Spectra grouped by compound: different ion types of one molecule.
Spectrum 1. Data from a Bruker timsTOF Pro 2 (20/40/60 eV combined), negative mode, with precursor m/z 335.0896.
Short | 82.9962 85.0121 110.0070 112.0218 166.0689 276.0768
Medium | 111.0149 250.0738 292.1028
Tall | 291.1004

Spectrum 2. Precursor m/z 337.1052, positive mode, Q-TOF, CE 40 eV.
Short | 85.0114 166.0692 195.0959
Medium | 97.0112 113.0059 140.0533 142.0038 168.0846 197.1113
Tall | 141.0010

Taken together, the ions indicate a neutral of 336.0969 from 335.0896 as [M-H]-, 336.0979 from 337.1052 as [M+H]+.
{"formula": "C16H20N2O2S2", "fragments": "from the [M-H]- precursor, 291.1004 C15H19N2S2-; 166.0689 C9H12NS-; 111.0149 C5H5NS-; 85.0121 C4H5S-", "smiles": "Cc1nc(C2CCCN(Cc3ccc(C(=O)O)s3)C2)sc1C"}
